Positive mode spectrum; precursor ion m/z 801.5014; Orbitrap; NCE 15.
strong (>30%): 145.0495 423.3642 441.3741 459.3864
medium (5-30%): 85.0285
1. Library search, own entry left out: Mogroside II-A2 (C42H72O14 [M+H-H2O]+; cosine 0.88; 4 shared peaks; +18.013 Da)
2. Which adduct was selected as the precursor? [M+H]+
3. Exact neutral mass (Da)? 800.4922
4. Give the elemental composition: C42H72O14
5. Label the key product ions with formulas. 459.3864 C30H51O3+; 441.3741 C30H49O2+; 423.3642 C30H47O+; 85.0285 C4H5O2+
6. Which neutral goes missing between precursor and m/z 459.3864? C12H22O11
7. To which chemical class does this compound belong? Steroids and steroid derivatives / Steroidal glycosides
8. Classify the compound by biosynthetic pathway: Terpenoids / Triterpenoids
9. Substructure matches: alcohol, glycoside, steroid-type tetracycle
10. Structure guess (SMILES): CC(CCC(OC1OC(CO)C(O)C(O)C1O)C(C)(C)O)C1CCC2(C)C3CC=C4C(CCC(OC5OC(CO)C(O)C(O)C5O)C4(C)C)C3(C)C(O)CC12C
11. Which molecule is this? Mogroside IIe
12. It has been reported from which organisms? Siraitia grosvenorii
